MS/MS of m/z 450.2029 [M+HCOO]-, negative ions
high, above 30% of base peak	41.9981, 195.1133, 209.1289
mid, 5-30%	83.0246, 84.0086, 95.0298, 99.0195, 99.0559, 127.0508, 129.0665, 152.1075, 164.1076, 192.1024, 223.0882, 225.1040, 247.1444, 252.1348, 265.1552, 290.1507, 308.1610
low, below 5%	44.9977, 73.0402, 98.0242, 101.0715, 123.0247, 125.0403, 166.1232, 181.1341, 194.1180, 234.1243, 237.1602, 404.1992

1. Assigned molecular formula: C21H28FN3O4
2. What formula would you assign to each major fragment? 308.1610 C15H22N3O4-; 290.1507 C15H20N3O3-; 209.1289 C11H17N2O2-; 195.1133 C10H15N2O2-; 192.1024 C11H14NO2-; 129.0665 C5H9N2O2-; 127.0508 C5H7N2O2-; 41.9981 CNO-
3. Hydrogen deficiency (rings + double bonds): 9
4. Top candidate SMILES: CC1CC(C)CC2(C1)NC(=O)N(CC(=O)NC(C)C(O)c1ccc(F)cc1)C2=O
5. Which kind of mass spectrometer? Orbitrap ID-X
6. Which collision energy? NCE 60%
